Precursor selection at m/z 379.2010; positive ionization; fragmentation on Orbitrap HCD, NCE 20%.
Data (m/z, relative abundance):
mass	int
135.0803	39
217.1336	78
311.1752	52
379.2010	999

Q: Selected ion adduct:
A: [M+H]+
Q: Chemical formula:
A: C23H26N2O3
Q: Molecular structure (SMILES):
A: C1(C(=O)N2CCCc3cc(NC(=O)Cc4ccc(OCC)cc4)ccc32)CC1
